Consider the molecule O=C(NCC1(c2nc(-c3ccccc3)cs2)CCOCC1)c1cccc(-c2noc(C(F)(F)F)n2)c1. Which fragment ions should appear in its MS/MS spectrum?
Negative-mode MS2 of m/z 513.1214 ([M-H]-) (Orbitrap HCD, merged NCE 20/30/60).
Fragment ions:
over 30%: 244.0790. 5 to 30%: 136.9967, 214.0691, 513.1194.
